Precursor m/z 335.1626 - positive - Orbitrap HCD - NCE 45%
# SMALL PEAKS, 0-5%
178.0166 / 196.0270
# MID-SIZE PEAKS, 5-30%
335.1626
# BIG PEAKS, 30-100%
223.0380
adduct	[M+H]+
formula	C17H23ClN4O
fragments	223.0380 C9H8ClN4O+
smiles	CC(C)(C)CC(C)(C)NC(=O)c1cc(-n2cnnc2)ccc1Cl
